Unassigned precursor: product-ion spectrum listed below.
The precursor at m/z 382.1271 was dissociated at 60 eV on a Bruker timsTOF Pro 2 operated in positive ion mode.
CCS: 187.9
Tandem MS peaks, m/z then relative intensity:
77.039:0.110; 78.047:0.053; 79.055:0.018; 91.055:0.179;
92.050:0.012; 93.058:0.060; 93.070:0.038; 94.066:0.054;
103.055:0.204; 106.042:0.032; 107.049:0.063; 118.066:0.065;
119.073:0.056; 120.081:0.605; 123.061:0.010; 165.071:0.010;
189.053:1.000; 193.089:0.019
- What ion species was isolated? [M+H]+
- Formula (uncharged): C19H18F3NO4
- Present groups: carboxylic acid; amide; benzene ring; trifluoromethyl
- Structure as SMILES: CC(C(=O)O)c1cccc(NC(=O)Cc2cccc(OCC(F)(F)F)c2)c1
